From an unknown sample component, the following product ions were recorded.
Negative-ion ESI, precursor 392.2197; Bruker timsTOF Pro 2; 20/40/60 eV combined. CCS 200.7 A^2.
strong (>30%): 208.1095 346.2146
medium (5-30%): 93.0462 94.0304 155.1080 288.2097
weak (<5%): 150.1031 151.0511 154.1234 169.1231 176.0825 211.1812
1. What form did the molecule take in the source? [M+HCOO]-
2. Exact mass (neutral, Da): 347.2209
3. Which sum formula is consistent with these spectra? C19H29N3O3
4. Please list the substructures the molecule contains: amide, pyridine
5. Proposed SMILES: CC(CNC(=O)C1CCC(C)(C)CC1)NC(=O)COc1cccnc1
